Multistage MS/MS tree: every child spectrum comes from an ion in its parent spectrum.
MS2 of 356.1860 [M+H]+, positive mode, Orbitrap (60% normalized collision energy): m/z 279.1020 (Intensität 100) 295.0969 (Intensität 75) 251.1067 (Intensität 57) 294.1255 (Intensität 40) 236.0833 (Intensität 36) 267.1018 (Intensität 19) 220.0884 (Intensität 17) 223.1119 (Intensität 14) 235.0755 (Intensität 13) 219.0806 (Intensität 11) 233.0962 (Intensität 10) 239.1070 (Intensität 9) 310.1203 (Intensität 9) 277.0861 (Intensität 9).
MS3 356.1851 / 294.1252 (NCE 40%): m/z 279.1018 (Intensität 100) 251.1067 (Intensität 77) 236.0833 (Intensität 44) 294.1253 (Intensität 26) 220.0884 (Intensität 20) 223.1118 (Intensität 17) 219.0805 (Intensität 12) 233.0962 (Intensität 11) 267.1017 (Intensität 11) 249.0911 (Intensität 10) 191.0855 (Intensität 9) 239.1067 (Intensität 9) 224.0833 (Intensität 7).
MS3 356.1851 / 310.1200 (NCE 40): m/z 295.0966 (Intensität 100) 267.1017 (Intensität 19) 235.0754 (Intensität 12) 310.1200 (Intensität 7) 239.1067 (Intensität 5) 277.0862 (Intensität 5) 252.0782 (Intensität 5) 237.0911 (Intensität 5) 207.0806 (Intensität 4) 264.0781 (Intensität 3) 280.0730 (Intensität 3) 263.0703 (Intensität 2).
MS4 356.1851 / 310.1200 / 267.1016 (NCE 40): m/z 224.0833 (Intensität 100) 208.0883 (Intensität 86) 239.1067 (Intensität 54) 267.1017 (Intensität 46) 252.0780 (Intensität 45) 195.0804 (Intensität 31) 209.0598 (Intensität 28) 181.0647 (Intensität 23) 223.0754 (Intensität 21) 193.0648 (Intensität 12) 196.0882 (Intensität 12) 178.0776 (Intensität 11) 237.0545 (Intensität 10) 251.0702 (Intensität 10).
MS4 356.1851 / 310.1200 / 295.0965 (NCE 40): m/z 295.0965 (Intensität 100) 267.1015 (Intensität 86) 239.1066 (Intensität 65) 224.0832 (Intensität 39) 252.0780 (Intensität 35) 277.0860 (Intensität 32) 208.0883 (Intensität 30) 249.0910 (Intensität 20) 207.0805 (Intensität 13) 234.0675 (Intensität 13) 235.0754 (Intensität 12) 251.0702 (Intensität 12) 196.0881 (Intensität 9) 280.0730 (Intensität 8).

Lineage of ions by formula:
C21H26NO4+, minus C2H8NO gives C19H18O3+
C21H26NO4+, minus C2H8N gives C19H18O4+, minus C2H3O gives C17H15O3+
C21H26NO4+, minus C2H8N gives C19H18O4+, minus CH3 gives C18H15O4+
{"formula": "C21H25NO4", "name": "Glaucine", "smiles": "N1(C)CCc2cc(OC)c(OC)c3c2C1Cc1cc(OC)c(OC)cc1-3"}
